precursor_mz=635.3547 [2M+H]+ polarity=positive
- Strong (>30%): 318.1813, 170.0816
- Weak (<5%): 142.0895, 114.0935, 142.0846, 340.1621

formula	C17H23N3O3
precursor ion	C34H47N6O6+
smiles	O=C1C(O)CCCCN1CC(=O)N(Cc1ccncc1)C1CC1
instrument	Bruker timsTOF Pro 2
collision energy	40 eV
ccs	241.5
